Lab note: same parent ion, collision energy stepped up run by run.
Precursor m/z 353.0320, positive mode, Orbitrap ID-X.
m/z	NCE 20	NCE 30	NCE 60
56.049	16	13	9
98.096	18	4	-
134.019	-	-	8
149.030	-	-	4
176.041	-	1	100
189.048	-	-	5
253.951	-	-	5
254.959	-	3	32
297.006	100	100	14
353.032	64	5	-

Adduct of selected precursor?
[M+H]+
Which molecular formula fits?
C15H17BrN2OS
Deduced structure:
CCCN(C(=O)CC)c1nc(-c2cccc(Br)c2)cs1
State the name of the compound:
N-[4-(3-bromophenyl)-1,3-thiazol-2-yl]-N-propylpropanamide
